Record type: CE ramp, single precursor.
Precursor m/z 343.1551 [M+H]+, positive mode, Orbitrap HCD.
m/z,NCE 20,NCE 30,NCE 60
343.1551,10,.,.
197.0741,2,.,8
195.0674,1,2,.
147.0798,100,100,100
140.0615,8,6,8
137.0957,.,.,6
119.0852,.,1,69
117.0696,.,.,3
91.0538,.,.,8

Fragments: 147.0798 C10H11O+, 119.0852 C9H11+
Formula: C18H19FN4O2
Smiles: Cc1cc(C)c(C(=O)N2CCN(c3ncc(F)cn3)C(=O)C2)c(C)c1
